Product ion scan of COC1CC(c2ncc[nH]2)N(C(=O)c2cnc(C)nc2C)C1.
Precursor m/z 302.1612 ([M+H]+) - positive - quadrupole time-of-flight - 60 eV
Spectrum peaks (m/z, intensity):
above 30% of base peak:
119.061 [C7H7N2+]	80.050 [C5H6N+]	107.061 [C6H7N2+]	135.056 [C7H7N2O+]	78.034 [C5H4N+]
5-30%:
95.061 [C5H7N2+]	94.029 [C5H4NO+]
below 5%:
69.045 [C3H5N2+]
